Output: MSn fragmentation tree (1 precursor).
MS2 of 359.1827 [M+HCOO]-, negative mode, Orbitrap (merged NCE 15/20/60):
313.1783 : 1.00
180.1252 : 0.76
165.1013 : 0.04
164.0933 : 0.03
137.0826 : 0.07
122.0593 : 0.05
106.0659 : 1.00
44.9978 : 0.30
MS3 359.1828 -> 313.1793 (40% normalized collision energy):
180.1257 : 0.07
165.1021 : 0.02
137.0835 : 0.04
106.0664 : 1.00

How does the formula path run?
C17H23N6O3- -(CH2O2)-> C16H21N6O-
What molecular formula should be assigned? C16H22N6O
Molecular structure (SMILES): c1(N(C)C)ncc(NC(=O)Nc2ccccc2C)c(N(C)C)n1
